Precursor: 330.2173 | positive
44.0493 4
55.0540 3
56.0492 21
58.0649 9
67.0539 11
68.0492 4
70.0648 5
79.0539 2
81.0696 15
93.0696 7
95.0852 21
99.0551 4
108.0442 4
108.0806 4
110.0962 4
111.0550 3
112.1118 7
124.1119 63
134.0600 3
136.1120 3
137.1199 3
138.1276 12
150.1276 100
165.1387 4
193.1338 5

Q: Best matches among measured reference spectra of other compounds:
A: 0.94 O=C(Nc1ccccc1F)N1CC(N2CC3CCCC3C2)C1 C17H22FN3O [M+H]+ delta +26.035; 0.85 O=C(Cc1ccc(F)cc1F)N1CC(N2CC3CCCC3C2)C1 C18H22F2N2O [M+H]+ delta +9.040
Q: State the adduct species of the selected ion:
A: [M+H]+
Q: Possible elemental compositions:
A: C19H27N3O2 (-0.9 ppm), C10H29FN7O2P (-1.3 ppm), C14H28ClN7 (+1.7 ppm), C14H27F4N3O (+3.0 ppm), C16H28FN3O3 (-4.4 ppm); 11 CHNOPSFCl formulas within 5 ppm
Q: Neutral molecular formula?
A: C19H27N3O2
Q: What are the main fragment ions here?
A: 150.1276 C10H16N+, 124.1119 C8H14N+, 95.0852 C7H11+, 81.0696 C6H9+, 56.0492 C3H6N+
Q: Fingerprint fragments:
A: 70.0648 = pyrrolinium (proline/pyrrolidine immonium)
Q: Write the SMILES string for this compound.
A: CCOc1ccc(NC(=O)N2CC(N3CC4CCCC4C3)C2)cc1
Q: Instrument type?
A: Orbitrap ID-X
Q: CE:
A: 60% (normalized)
